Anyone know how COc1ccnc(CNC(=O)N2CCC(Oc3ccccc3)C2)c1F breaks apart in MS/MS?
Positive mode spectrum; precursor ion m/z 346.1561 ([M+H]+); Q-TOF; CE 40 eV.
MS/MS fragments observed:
strong (>30%): 140.051 183.057
medium (5-30%): 164.108
weak (<5%): 70.066 119.049 158.062
